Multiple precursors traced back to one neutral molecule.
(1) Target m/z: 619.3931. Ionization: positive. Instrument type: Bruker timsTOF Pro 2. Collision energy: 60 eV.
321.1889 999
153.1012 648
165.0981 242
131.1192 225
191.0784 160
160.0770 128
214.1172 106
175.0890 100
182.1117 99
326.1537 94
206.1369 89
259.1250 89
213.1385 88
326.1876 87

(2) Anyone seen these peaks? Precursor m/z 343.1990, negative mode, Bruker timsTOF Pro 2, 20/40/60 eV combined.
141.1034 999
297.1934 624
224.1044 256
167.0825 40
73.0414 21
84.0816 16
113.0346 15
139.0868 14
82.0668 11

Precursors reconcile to 298.2019 from 619.3931 as [2M+Na]+; 298.2008 from 343.1990 as [M+HCOO]-.
{"formula": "C14H26N4O3", "fragments": "from the [M+HCOO]- precursor, 297.1934 C14H25N4O3-, 224.1044 C10H14N3O3-, 167.0825 C8H11N2O2-, 141.1034 C7H13N2O-", "smiles": "CCN(CC)C(=O)CNC(=O)NCC(=O)NC1CCCC1"}
